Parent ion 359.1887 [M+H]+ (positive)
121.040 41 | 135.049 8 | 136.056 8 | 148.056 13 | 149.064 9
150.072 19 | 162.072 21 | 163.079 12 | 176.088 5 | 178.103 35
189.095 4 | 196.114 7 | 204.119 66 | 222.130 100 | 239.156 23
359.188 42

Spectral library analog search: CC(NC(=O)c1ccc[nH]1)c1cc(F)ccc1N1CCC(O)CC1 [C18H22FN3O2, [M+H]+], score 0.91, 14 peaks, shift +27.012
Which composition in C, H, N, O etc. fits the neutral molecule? C19H23FN4O2
Write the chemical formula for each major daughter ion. 239.156 C13H20FN2O+; 222.130 C13H17FNO+; 204.119 C13H15FN+; 178.103 C11H13FN+; 163.079 C10H10FN+; 162.072 C10H9FN+; 150.072 C9H9FN+; 148.056 C9H7FN+
Substructure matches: alcohol; aniline nitrogen; urea; benzene ring; pyridine; piperidine; aryl fluoride
Write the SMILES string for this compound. CC(NC(=O)Nc1cccnc1)c1cc(F)ccc1N1CCC(O)CC1
Which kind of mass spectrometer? Bruker timsTOF Pro 2
Collision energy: 20/40/60 eV combined
CCS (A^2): 186.2
